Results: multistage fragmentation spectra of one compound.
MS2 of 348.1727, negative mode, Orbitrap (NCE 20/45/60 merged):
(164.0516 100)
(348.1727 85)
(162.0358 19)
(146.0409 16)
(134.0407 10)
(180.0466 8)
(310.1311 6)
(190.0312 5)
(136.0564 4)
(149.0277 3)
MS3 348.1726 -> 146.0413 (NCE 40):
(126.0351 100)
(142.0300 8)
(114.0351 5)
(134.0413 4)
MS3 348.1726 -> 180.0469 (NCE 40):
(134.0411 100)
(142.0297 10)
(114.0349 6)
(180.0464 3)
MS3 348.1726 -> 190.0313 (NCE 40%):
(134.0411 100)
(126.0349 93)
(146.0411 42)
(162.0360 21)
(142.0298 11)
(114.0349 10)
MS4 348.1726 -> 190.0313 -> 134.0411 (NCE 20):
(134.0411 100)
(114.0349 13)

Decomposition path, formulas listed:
C18H23FN3O3- -(C9H18N2O3)-> C9H5FN-
C18H23FN3O3- -(C9H16N2O)-> C9H7FNO2-
C18H23FN3O3- -(C8H18N2O)-> C10H5FNO2- -(C2O2)-> C8H5FN-
1. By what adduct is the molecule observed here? [M-H]-
2. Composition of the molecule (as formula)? C18H24FN3O3
3. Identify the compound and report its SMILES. C1(C(=O)NCCN2CCOC(C)(C)C2)CC(=O)Nc2cc(F)ccc21
